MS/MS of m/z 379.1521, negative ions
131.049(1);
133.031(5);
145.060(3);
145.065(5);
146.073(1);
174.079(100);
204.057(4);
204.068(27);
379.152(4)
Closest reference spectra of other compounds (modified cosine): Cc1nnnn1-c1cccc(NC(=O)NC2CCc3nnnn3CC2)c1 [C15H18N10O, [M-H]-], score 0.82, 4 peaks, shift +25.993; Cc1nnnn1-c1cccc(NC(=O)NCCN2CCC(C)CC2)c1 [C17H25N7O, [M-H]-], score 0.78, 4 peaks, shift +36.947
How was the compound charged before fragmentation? [M-H]-
Monoisotopic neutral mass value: 380.1597
Elemental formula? C19H20N6O3
Major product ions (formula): 204.068 C11H10NO3-, 174.079 C8H8N5-, 133.031 C8H5O2-
Top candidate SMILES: Cc1nnnn1-c1cccc(NC(=O)c2ccccc2OCC(=O)N(C)C)c1
Instrument: Bruker timsTOF Pro 2
Energy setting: 20 eV
Collision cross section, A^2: 199.5
